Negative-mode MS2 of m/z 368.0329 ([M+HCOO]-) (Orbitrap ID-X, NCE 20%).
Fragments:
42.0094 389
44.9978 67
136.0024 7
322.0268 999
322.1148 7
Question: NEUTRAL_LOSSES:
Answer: CH2O2 (formic acid from the adduct) to 322.0268
Question: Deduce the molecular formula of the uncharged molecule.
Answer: C13H11Cl2N5O
Question: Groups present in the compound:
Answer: aniline nitrogen, benzene ring, furan, aryl chloride
Question: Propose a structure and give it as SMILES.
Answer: Cn1nnnc1NCc1ccc(-c2ccc(Cl)cc2Cl)o1
